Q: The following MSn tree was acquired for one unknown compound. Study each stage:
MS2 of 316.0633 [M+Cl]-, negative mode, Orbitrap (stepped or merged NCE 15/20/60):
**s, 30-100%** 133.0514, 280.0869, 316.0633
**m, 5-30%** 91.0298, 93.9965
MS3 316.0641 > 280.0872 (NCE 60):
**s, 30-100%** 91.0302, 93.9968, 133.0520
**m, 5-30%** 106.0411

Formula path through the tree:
C11H15ClN5O2S- -(ClH)-> C11H14N5O2S-
1. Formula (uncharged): C11H15N5O2S
2. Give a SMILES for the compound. CS(=O)(=O)NC1CC(Nc2ncnc3[nH]ccc23)C1
